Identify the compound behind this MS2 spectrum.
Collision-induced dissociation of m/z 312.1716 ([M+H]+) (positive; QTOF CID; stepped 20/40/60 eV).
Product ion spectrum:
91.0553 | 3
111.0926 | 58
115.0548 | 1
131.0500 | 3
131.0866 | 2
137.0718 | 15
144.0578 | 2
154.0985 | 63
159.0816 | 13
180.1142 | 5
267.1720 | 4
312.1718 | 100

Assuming [M+H]+, what neutral mass results? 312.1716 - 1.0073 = 311.1643 Da.
formula_candidates=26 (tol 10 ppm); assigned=C18H21N3O2; error=+3.0 ppm; rdbe=10
MS2 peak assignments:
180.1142 C9H14N3O+, loss of C9H8O
159.0816 C11H11O+, loss of C7H11N3O
154.0985 C7H12N3O+, loss of C11H10O
137.0718 C7H9N2O+, loss of C11H13NO
111.0926 C6H11N2+, loss of C12H11NO2
Proposed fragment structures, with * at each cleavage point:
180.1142 *C(C)NC(=O)c1c(C)nn(C)c1C
159.0816 *C(C)c1oc2ccccc2c1C
154.0985 *NC(=O)c1c(C)nn(C)c1C
137.0718 *C(=O)c1c(C)nn(C)c1C
The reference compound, Cc1nn(C)c(C)c1C(=O)NC(C)c1oc2ccccc2c1C, has the formula C18H21N3O2.
